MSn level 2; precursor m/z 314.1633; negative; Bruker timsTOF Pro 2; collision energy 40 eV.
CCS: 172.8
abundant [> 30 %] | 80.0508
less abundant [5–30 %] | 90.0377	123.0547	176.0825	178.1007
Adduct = [M-H]-
Precursor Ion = C16H20N5O2-
Fragments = 176.0825 C9H10N3O-, 123.0547 C6H7N2O-, 80.0508 C5H6N-
Formula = C16H21N5O2
Rdbe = 9
Groups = amide; lactam; pyrazole
Smiles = Cc1cc[nH]c1C(=O)NCC1CC(=O)N(C)C1c1cnn(C)c1
